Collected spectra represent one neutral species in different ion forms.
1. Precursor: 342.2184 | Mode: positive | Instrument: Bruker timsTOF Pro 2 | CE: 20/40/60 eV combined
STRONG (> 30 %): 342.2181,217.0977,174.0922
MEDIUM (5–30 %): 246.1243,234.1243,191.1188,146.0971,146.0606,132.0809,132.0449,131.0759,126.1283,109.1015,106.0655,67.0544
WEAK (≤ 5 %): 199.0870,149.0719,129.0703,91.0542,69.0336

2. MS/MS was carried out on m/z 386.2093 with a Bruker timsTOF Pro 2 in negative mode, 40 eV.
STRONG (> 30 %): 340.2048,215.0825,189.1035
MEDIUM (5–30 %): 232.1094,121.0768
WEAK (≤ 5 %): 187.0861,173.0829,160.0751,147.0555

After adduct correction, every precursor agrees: 341.2111 from 342.2184 as [M+H]+; 341.2111 from 386.2093 as [M+HCOO]-.
- MolecularFormula: C20H27N3O2
- Note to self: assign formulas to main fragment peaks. from the [M+H]+ precursor, 234.1243 C12H16N3O2+; 217.0977 C12H13N2O2+; 191.1188 C11H15N2O+; 174.0922 C11H12NO+; 146.0606 C9H8NO+
- SMILES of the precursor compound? O=C(NCCC1=CCCCC1)NCc1cccc(NC(=O)C2CC2)c1
